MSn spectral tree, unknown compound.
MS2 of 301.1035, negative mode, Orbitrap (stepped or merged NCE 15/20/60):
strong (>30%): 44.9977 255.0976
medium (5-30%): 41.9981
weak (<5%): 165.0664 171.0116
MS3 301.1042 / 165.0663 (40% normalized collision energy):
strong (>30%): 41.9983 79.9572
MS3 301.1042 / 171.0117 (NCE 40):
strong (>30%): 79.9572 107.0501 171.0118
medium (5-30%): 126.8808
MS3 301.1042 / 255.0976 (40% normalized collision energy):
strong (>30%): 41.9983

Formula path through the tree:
C12H17N2O7-, minus C4H8O5 gives C8H9N2O2-
C12H17N2O7-, minus CH2O2 gives C11H15N2O5-
- Which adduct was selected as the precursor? [M+HCOO]-
- Neutral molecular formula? C11H16N2O5
- Compound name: edoxudine
- Give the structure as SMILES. CCc1cn(C2CC(O)C(CO)O2)c(=O)[nH]c1=O
